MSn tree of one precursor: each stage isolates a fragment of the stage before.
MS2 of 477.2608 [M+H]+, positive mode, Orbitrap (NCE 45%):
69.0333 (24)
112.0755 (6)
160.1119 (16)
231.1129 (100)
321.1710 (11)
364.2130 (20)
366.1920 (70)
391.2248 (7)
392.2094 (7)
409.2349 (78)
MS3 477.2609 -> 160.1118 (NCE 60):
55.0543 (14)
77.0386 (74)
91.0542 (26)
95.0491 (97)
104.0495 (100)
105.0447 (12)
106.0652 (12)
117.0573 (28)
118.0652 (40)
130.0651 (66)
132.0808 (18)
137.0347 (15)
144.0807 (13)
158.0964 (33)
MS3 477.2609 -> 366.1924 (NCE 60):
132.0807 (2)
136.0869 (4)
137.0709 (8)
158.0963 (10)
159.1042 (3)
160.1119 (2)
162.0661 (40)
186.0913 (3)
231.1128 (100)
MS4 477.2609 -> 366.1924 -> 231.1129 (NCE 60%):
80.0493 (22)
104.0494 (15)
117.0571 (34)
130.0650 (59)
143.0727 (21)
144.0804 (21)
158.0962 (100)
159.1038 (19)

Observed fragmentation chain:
C26H33N6O3+ -(C15H19N5O3)-> C11H14N+
C26H33N6O3+ -(C6H9NO)-> C20H24N5O2+ -(C7H9N3)-> C13H15N2O2+
Identify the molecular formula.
C26H32N6O3
Identify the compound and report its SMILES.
NC(=O)C1CCCN(c2ccc(C(=O)Nc3ccc(N4CCN(C(=O)C5CC5)CC4)nc3)cc2)C1
